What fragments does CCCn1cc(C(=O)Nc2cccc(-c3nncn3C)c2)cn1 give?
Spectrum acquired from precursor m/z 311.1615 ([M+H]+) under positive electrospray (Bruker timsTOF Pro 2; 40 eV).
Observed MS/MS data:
pic 95.0245 intensité 86 = C4H3N2O+
pic 111.0924 intensité 3 = C6H11N2+
pic 137.0715 intensité 100 = C7H9N2O+
pic 158.0718 intensité 16 = C9H8N3+
pic 174.0909 intensité 5
pic 175.0985 intensité 65 = C9H11N4+
pic 201.0776 intensité 50 = C10H9N4O+
pic 269.1146 intensité 41 = C13H13N6O+
pic 293.1512 intensité 3 = C16H17N6+
pic 311.1616 intensité 37 = C16H19N6O+
